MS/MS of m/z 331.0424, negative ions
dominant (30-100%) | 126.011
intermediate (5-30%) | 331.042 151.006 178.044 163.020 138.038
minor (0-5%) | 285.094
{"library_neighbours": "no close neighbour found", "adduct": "[M-H]-", "neutral_mass": "332.0499", "candidate_formulas": "C15H13ClN4OS (-0.6 ppm), C14H11F3O6 (-3.3 ppm), C9H17FN2O6S2 (-4.6 ppm); 51 CHNOPSFCl formulas within 5 ppm", "formula": "C15H13ClN4OS", "fragments": "178.044 C8H8N3S-; 151.006 C7H4ClN2-; 126.011 C6H5ClN-", "groups": "urea, benzene ring, thiazole, aryl chloride", "smiles": "c1cc(NC(=O)NN=c2sc3ccccc3n2C)ccc1Cl", "instrument": "Orbitrap ID-X", "collision_energy": "NCE 20%"}
